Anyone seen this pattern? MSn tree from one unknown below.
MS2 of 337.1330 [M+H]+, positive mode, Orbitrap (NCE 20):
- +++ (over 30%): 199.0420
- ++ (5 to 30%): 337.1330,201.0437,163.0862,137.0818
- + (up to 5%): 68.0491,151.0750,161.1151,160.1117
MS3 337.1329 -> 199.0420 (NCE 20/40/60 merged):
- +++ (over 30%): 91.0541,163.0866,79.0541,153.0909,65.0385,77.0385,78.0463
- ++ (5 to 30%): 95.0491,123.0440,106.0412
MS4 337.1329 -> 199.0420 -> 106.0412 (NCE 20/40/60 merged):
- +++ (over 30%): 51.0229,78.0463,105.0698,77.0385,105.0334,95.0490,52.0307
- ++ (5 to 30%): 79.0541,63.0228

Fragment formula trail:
C15H21N4O3S+ -(C6H10N4)-> C9H11O3S+ -(C2H5O2S)-> C7H6O+
formula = C15H20N4O3S
smiles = CCOc1ccc(S(=O)(=O)N2CCC(n3nccn3)C2)cc1C
